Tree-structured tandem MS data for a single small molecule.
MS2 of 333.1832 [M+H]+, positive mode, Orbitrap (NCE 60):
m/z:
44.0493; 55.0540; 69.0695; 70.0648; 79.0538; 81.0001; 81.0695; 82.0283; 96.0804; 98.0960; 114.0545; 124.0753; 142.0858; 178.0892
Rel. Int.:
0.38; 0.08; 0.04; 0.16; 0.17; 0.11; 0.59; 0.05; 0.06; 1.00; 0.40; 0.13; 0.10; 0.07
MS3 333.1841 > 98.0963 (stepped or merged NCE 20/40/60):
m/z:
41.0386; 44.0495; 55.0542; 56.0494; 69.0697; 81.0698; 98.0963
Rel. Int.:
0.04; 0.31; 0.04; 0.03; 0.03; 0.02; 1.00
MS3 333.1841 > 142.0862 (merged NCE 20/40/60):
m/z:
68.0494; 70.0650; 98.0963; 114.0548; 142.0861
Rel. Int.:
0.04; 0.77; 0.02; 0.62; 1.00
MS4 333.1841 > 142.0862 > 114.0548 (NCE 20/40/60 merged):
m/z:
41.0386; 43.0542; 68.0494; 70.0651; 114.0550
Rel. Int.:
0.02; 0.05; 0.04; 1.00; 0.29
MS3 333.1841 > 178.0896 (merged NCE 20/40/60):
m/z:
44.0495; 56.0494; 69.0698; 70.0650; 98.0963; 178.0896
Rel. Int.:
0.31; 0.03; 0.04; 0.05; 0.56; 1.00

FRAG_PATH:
C15H29N2O4S+ -(C9H17NO4S)-> C6H12N+
C15H29N2O4S+ -(C8H17NO2S)-> C7H12NO2+ -(C2H4)-> C5H8NO2+
C15H29N2O4S+ -(C8H13NO2)-> C7H16NO2S+
{"formula": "C15H28N2O4S", "smiles": "CS(=O)(=O)C1CCCN(C(=O)NCCC2CCOCC2)CC1"}
